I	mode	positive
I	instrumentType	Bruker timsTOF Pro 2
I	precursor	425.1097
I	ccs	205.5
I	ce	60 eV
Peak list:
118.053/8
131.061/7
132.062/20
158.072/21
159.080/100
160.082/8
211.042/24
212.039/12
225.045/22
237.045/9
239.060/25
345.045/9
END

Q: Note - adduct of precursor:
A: [M+H]+
Q: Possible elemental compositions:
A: C28H18ClFO (-1.4 ppm), C18H18F2N4O4S (+1.7 ppm), C20H16F4N2O4 (-5.2 ppm); 262 CHNOPSFCl formulas within 10 ppm
Q: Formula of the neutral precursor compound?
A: C18H18F2N4O4S
Q: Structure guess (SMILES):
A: COc1cc(F)cc(F)c1C1CN(c2nc3cc(S(N)(=O)=O)ccc3[nH]2)CCO1
Q: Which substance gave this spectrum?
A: 2-[2-(2,4-difluoro-6-methoxyphenyl)morpholin-4-yl]-1H-1,3-benzodiazole-5-sulfonamide
